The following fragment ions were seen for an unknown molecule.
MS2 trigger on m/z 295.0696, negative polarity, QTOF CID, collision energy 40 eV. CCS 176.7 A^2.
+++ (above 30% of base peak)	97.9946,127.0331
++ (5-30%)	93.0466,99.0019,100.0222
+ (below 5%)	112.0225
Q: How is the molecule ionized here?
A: [M-H]-
Q: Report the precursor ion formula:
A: C12H15N4OS2-
Q: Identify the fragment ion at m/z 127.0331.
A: C5H7N2S-
Q: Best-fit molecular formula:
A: C12H16N4OS2
Q: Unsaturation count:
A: 7
Q: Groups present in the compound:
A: urea; thiazole
Q: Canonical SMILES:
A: CCc1cnc(NC(=O)NCc2nc(C)c(C)s2)s1
Q: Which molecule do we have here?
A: 1-[(4,5-dimethyl-1,3-thiazol-2-yl)methyl]-3-(5-ethyl-1,3-thiazol-2-yl)urea
